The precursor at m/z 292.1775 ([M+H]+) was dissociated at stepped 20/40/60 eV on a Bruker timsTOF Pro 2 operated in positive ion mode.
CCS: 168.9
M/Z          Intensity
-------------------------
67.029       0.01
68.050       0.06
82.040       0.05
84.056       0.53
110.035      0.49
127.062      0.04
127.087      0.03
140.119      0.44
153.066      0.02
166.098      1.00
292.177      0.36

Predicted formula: C14H21N5O2. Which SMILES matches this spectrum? CCCCn1nccc1NC(=O)NCc1c(C)noc1C.
